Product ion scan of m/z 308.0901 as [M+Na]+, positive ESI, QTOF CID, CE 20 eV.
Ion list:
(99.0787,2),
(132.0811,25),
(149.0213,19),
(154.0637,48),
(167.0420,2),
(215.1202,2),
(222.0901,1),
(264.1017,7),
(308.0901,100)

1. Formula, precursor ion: C16H15NNaO4+
2. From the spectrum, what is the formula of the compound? C16H15NO4
3. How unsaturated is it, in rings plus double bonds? 10
4. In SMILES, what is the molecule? Cc1cc(C(=O)N2CCc3ccccc3C2C(=O)O)co1
